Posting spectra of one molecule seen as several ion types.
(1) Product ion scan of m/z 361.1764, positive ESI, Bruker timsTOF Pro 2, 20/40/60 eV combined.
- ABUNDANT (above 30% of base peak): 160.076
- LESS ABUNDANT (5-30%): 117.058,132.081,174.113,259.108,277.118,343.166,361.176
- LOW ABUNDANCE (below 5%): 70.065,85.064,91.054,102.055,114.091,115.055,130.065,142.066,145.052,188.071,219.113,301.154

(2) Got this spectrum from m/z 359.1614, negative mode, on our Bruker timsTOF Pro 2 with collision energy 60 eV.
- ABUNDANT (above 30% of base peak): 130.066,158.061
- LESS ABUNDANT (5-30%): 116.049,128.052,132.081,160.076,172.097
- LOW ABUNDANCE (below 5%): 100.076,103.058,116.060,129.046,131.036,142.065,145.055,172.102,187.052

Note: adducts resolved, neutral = 360.1691 from 361.1764 as [M+H]+, 360.1687 from 359.1614 as [M-H]-.
Formula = C19H24N2O5
Fragments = from the [M-H]- precursor, 172.097 C8H14NO3-, 160.076 C10H10NO-, 158.061 C10H8NO-, 132.081 C9H10N-, 130.066 C9H8N-
Smiles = CN1C(=O)CC(C(=O)N(CCC(=O)O)C2CCOCC2)c2ccccc21
